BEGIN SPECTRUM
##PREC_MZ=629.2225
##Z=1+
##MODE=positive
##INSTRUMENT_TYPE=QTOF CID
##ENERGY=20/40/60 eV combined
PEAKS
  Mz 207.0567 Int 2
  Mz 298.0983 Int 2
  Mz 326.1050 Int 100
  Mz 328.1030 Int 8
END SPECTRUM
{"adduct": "[2M+Na]+", "formula": "C14H17N5OS", "fragments": "326.1050 C14H17N5NaOS+", "smiles": "C=CCNC(=O)C(C)SCc1nnnn1-c1ccccc1"}
